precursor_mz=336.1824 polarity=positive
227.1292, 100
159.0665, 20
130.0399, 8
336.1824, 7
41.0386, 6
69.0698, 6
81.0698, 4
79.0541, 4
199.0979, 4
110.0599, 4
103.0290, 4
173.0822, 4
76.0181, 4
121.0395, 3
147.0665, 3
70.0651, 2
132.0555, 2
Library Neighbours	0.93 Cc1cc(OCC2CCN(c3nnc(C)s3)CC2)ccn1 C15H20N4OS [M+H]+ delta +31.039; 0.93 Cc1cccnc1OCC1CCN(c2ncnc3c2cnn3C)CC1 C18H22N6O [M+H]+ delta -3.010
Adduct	[M+H]+
Candidate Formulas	C11H23ClFN9 (+0.7 ppm), C19H21N5O (+1.5 ppm), C15H29NO5S (-4.5 ppm); 14 CHNOPSFCl formulas within 5 ppm
Formula	C19H21N5O
Fragments	227.1292 C13H15N4+, 159.0665 C8H7N4+, 130.0399 C7H4N3+, 69.0698 C5H9+, 41.0386 C3H5+
Smiles	Cc1cnccc1OCC1CCN(c2ncnc3cnccc23)CC1
Name	3-methyl-4-[(1-{pyrido[3,4-d]pyrimidin-4-yl}piperidin-4-yl)methoxy]pyridine
Instrument	Orbitrap ID-X, MSn scans merged into one pseudo-MS2
Collision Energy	merged NCE 15/20/40/60
